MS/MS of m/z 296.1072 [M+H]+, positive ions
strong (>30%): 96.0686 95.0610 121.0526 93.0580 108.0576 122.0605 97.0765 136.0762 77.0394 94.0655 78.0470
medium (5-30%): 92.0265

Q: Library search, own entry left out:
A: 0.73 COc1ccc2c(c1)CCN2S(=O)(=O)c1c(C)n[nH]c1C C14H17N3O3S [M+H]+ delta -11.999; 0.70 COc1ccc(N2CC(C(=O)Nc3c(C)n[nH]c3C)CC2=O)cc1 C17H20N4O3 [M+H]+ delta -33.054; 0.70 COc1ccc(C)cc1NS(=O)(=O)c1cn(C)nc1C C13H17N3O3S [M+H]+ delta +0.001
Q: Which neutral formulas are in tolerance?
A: C7H16F3N3O6 (+2.7 ppm), C13H17N3O3S (+2.9 ppm), C15H15F2NO3 (-7.0 ppm), C13H20ClF2NS (+8.9 ppm); 34 CHNOPSFCl formulas within 10 ppm
Q: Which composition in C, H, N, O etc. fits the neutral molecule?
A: C13H17N3O3S
Q: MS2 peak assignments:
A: 122.0605 C7H8NO+; 121.0526 C7H7NO+; 96.0686 C5H8N2+; 95.0610 C5H7N2+; 93.0580 C6H7N+
Q: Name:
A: N-(4-methoxyphenyl)-N,3,5-trimethyl-1H-pyrazole-4-sulfonamide
Q: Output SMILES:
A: COc1ccc(N(C)S(=O)(=O)c2c(C)n[nH]c2C)cc1
Q: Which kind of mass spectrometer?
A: Bruker timsTOF Pro 2
Q: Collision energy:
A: 60 eV
Q: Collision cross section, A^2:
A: 168.0
